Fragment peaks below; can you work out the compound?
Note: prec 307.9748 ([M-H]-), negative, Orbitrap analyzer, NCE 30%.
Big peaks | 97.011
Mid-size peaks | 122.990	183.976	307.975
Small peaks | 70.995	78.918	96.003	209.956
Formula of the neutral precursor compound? C13H12BrNOS
SMILES: Cc1cc(NC(=O)Cc2cccs2)ccc1Br
Compound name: N-(4-bromo-3-methylphenyl)-2-(2-thienyl)acetamide
